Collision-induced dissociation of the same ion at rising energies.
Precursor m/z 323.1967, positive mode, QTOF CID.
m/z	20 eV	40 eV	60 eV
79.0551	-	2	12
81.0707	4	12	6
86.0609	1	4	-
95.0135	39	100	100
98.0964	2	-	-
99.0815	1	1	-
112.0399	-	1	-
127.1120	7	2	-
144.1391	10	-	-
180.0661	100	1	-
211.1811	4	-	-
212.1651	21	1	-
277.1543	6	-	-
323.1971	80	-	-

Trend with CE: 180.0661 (C9H10NO3+) dominant early, 95.0135 (C5H3O2+) dominant late.
adduct	[M+H]+
fragments	212.1651 C12H22NO2+; 180.0661 C9H10NO3+; 95.0135 C5H3O2+; 81.0707 C6H9+; 79.0551 C6H7+
formula	C17H26N2O4
smiles	CCOC1CC(NC(=O)CCCNC(=O)c2ccco2)C1(C)C
name	N-(3-ethoxy-2,2-dimethylcyclobutyl)-4-[(furan-2-yl)formamido]butanamide
